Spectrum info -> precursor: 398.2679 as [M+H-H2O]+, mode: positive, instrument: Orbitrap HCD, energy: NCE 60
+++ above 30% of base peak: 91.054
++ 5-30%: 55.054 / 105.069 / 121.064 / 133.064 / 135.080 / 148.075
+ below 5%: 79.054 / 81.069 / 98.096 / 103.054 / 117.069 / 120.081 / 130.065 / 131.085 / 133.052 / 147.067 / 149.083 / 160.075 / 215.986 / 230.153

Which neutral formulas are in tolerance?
C18H34FN7O3 (+1.1 ppm), C25H37NO4 (-2.6 ppm), C23H36F3NO2 (+3.3 ppm), C17H38FN3O7 (+4.4 ppm), C20H40F3NO2S (-4.8 ppm); 17 CHNOPSFCl formulas within 5 ppm
Neutral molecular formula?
C25H37NO4
Label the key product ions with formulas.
135.080 C9H11O+; 133.064 C9H9O+; 105.069 C8H9+; 91.054 C7H7+; 55.054 C4H7+
Structure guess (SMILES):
OCc1cc(C(O)CNCCCCCCOCCCCc2ccccc2)ccc1O
Q: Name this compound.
salmeterol
